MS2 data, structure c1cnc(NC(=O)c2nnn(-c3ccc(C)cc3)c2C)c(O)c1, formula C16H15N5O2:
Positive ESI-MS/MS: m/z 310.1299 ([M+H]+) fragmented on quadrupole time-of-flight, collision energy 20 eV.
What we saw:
(132.0815,0.33), (137.0352,0.13) C6H5N2O2+, (144.0816,0.11), (147.0562,0.04), (151.0511,0.04), (172.0763,0.14), (172.1001,0.07), (174.0925,0.09), (175.0507,0.29), (254.1296,0.09)
(282.1242,1.00), (310.1307,0.27) C16H16N5O2+
